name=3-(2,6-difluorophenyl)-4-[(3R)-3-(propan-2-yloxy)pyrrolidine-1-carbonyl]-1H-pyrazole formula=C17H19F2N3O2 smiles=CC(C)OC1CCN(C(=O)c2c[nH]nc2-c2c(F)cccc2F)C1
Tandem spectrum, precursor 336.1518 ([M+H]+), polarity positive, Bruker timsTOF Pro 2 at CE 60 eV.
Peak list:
207.0370:100[C10H5F2N2O+] 180.0264:71 164.0312:4[C9H4F2N+] 159.0363:2 152.0317:61 151.0359:46 140.0312:7 132.0251:10 131.0299:3 125.0205:8 120.0241:3 101.0202:3
CCS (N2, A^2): 174.6
